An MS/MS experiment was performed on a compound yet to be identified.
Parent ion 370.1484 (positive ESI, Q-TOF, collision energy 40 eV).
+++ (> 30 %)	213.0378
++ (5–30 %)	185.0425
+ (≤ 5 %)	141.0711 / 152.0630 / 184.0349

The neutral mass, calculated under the [M+H]+ assumption, is 370.1484 - 1.0073 = 369.1411 Da.
Accurate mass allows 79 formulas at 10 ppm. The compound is C21H23NO3S (+3.4 ppm, 11 rings plus double bonds).
Proposed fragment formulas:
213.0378 C13H9OS+, loss of C8H15NO2
185.0425 C12H9S+, loss of C9H15NO3
The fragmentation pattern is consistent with CCOC(=O)C1CCCN(C(=O)c2cc3c(s2)-c2ccccc2CC3)C1, formula C21H23NO3S.
